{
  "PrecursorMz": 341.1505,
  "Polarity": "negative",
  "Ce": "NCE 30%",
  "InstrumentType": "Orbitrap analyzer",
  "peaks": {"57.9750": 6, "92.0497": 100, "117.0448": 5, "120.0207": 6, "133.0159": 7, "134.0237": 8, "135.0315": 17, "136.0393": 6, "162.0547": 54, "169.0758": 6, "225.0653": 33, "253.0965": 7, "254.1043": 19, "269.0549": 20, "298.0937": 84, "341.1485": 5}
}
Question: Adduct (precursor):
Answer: [M-H]-
Question: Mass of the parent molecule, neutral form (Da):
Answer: 342.1580
Question: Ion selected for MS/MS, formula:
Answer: C19H21N2O4-
Question: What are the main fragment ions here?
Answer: 298.0937 C16H14N2O4-, 162.0547 C9H8NO2-, 92.0497 C6H6N-
Question: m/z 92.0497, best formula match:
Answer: C6H6N-
Question: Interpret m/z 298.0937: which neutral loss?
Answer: C3H7
Question: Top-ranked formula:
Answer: C19H22N2O4
Question: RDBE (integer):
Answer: 10
Question: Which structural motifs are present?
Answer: carboxylic acid; aniline nitrogen; benzene ring
Question: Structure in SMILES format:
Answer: c1(C=NNc2ccccc2C(=O)O)ccc(OC(C)C)c(OCC)c1
